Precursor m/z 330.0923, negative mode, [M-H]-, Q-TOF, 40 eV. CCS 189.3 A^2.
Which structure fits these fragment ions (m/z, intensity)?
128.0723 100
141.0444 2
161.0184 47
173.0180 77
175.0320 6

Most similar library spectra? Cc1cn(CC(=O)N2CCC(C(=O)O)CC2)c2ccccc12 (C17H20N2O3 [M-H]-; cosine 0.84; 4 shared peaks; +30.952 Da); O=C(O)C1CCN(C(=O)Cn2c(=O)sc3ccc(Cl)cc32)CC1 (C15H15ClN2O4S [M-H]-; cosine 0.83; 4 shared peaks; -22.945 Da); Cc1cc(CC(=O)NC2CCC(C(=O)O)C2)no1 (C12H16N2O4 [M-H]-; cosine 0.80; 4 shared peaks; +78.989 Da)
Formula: C16H17N3O3S
What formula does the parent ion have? C16H16N3O3S-
Fragment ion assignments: 175.0320 C9H7N2S-, 173.0180 C9H5N2S-, 161.0184 C8H5N2S-, 128.0723 C6H10NO2-
Product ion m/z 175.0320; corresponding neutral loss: C7H9NO3
Number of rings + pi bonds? 10
Compound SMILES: O=C(O)C1CCN(C(=O)CSc2ncnc3ccccc23)CC1
